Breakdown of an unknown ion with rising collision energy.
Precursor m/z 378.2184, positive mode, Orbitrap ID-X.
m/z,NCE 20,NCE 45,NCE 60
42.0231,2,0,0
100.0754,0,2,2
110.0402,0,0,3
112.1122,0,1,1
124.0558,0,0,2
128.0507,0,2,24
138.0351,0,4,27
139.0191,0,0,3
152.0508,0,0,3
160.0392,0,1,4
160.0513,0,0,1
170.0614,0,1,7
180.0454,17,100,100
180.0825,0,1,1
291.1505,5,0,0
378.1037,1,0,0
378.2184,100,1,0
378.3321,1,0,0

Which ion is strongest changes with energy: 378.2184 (C20H29FN3O3+) at the low end, 180.0454 (C9H7FNO2+) at the high end.
Ionization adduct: [M+H]+
Which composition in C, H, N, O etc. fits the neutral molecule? C20H28FN3O3
Structural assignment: CC(=O)Nc1cc(C(=O)N2CCC(CCN3CCOCC3)CC2)ccc1F
